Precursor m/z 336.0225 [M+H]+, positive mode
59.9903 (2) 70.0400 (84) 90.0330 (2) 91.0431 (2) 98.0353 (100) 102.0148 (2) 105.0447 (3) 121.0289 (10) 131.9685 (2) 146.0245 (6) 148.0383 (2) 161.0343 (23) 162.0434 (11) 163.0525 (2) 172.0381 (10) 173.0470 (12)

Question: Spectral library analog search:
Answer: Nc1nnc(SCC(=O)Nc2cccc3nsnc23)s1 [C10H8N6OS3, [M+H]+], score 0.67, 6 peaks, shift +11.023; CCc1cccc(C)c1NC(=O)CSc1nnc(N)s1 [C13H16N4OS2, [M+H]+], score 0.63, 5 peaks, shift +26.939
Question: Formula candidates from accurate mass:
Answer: C12H9N5O3S2 (+1.6 ppm), C14H10ClF4NS (-1.9 ppm), C12H9F3NO5P (-5.4 ppm); 101 CHNOPSFCl formulas within 10 ppm
Question: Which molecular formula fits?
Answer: C12H9N5O3S2
Question: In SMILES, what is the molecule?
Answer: Nc1nnc(SCc2nc(-c3ccc4c(c3)OCO4)no2)s1
Question: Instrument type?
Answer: Bruker timsTOF Pro 2
Question: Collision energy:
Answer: 60 eV
Question: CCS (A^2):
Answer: 174.9
